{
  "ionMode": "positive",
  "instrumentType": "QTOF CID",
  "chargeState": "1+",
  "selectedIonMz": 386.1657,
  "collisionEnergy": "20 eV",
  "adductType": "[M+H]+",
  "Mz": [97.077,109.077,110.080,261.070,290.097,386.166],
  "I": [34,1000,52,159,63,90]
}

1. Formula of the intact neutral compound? C19H23N5O2S
2. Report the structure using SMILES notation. Cc1c(CNC(=O)CCn2cnc3sc4c(c3c2=O)CCCC4)cnn1C
